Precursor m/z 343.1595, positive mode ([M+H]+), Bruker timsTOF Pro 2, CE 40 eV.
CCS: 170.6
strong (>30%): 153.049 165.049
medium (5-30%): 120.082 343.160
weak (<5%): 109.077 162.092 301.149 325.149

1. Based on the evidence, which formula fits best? C18H22N4OS
2. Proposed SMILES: CC(=O)Nc1ccc(CCNCc2c(C)nc3sc(C)cn23)cc1
